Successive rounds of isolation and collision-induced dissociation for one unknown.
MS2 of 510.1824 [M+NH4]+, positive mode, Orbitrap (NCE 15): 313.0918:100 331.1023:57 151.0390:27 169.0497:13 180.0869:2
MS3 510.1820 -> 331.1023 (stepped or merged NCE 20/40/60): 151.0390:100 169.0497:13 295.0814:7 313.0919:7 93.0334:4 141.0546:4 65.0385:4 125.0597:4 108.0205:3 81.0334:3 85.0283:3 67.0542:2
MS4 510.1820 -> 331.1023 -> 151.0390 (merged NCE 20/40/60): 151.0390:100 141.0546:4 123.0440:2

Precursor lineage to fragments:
C20H32NO14+ -(C6H13NO5)-> C14H19O9+ -(C6H12O6)-> C8H7O3+
1. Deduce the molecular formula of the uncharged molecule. C20H28O14
2. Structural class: Hydrolyzable tannins
3. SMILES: COc1cc(C(=O)OCC2OC(OC3(CO)OC(CO)C(O)C3O)C(O)C(O)C2O)ccc1O
4. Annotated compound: 6-O-Vanilloylsucrose
